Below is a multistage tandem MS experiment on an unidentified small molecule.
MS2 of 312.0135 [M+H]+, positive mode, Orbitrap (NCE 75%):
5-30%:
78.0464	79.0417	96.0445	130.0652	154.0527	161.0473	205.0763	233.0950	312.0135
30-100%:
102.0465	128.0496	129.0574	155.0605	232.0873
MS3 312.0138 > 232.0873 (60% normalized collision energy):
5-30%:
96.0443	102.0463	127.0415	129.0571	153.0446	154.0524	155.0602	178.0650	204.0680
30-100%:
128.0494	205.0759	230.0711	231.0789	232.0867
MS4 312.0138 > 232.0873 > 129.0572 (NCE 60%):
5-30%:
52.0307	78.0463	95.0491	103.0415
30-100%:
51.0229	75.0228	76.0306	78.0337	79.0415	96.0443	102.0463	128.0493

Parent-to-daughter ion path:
C15H11BrN3+ -(BrH)-> C15H10N3+
Question: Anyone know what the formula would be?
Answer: C15H10BrN3
Question: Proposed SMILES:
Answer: Brc1cc(-c2ccccn2)nc(-c2ccccn2)c1
Question: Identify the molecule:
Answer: 4'-Bromo-2,2':6',2''-terpyridine
